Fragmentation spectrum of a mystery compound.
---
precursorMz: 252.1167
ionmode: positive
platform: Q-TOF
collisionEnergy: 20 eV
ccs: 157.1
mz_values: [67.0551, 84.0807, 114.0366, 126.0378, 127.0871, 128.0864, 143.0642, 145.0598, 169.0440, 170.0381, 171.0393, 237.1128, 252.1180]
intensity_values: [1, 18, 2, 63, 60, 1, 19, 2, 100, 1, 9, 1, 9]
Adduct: [M+H-H2O]+
Neutral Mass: 269.1198
Fragments: 169.0440 C7H9N2OS+, 143.0642 C6H11N2S+, 127.0871 C6H11N2O+, 126.0378 C6H8NS+, 84.0807 C5H10N+
Formula: C12H19N3O2S
Smiles: Cc1cnc(CCNC(=O)NCC(O)C2CC2)s1
